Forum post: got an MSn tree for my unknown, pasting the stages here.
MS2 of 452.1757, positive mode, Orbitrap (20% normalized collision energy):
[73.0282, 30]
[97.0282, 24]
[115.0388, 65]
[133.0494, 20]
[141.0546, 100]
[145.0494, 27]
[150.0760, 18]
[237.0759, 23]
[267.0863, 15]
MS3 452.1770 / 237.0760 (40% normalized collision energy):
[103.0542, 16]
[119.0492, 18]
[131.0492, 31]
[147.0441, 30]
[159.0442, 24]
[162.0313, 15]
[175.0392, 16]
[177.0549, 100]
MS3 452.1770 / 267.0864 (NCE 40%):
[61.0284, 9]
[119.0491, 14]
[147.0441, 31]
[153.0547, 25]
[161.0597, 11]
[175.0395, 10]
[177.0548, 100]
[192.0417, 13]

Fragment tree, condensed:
C18H30NO12+, minus C6H17NO7 gives C12H13O5+
C18H30NO12+, minus C5H15NO6 gives C13H15O6+
Adduct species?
[M+NH4]+
Formula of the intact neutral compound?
C18H26O12
Identity:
2-(4-Hydroxy-3-methoxyphenoxy)-6-[(3,4,5-trihydroxyoxan-2-yl)oxymethyl]oxane-3,4,5-triol
Deduced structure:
COc1cc(OC2OC(COC3OCC(O)C(O)C3O)C(O)C(O)C2O)ccc1O
Where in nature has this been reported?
Atractylodes lancea, Atractylodes japonica
